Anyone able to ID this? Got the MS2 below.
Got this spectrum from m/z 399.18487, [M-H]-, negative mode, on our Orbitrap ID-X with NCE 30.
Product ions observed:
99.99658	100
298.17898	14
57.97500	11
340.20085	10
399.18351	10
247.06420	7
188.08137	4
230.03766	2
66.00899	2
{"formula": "C21H28N4O2S", "smiles": "CC(C)C1CCC(C(=O)NC(Cc2ccccc2)C(=O)Nc2nncs2)CC1"}
